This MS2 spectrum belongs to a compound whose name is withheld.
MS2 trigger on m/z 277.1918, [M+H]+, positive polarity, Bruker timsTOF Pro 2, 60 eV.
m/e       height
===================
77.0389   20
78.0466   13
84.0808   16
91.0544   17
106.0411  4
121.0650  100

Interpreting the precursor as [M+H]+ gives M = 277.1918 - 1.0073, i.e. 276.1845 Da.
10 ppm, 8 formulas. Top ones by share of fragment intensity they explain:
C9H24N8S +0.2 ppm, 17%
C13H25FN2O3 -1.4 ppm, 10%
C16H24N2O2 +2.7 ppm, 100%
C11H25ClN6 +5.8 ppm, 70%
C9H21FN8O +8.3 ppm, 20%
Going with C16H24N2O2 here - most fragments fit it, +2.7 ppm off, RDBE 6.
Fragment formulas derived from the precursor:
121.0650 C8H9O+, loss of C8H16N2O; methoxybenzyl
106.0411 C7H6O+, loss of C9H19N2O
91.0544 C7H7+, loss of C9H18N2O2; benzyl/tropylium
84.0808 C5H10N+, loss of C11H15NO2; tetrahydropyridinium (piperidine type)
78.0466 C6H6+, loss of C10H19N2O2
77.0389 C6H5+, loss of C10H20N2O2; phenyl
Annotation: COc1ccc(CCC(=O)N(C)C2CCNCC2)cc1, C16H24N2O2
